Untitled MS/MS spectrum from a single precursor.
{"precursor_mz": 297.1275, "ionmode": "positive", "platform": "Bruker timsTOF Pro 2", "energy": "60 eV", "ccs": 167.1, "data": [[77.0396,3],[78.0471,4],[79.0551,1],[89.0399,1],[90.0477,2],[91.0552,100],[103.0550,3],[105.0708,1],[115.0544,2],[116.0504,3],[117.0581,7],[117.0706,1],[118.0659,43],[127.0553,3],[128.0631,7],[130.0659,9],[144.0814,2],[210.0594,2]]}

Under [M+H]+, neutral M equals 297.1275 - 1.0073 = 296.1202 Da.
Elemental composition C14H20N2O3S (+2.6 ppm, RDBE 6), picked from 32 formulas within 10 ppm.
Subformula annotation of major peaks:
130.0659 C9H8N+, loss of C5H13NO3S
128.0631 C10H8+, loss of C4H13N2O3S
118.0659 C8H8N+, loss of C6H13NO3S
117.0581 C8H7N+, loss of C6H14NO3S
116.0504 C8H6N+, loss of C6H15NO3S
91.0552 C7H7+, loss of C7H14N2O3S; benzyl/tropylium
78.0471 C6H6+, loss of C8H15N2O3S
The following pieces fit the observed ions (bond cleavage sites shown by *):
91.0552 *Cc1cccc(*)c1
78.0471 *c1cccc(*)c1
Match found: C14H20N2O3S / O=S1(=O)CCCN1c1cccc(CNC2CCOC2)c1
